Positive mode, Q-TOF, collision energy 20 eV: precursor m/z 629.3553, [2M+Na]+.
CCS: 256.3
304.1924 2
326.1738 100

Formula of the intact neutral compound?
C18H25NO3
Give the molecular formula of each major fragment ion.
326.1738 C18H25NNaO3+
